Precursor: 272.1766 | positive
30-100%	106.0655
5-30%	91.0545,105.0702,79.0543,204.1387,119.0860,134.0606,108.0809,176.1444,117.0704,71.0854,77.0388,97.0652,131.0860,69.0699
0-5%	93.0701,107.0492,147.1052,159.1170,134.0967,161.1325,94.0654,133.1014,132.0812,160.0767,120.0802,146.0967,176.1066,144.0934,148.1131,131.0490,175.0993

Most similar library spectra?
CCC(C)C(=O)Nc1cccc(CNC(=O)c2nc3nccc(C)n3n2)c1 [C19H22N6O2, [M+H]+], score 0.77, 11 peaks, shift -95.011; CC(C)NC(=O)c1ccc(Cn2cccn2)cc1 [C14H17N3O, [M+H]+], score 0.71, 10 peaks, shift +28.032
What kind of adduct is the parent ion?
[M+H]+
Best-fit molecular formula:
C16H21N3O
What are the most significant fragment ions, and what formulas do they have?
204.1387 C13H18NO+, 134.0606 C8H8NO+, 106.0655 C7H8N+, 91.0545 C7H7+, 79.0543 C6H7+
Any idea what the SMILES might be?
CCC(CC)C(=O)Nc1cccc(Cn2cccn2)c1
Instrument:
Bruker timsTOF Pro 2
CE:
40 eV
CCS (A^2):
163.8
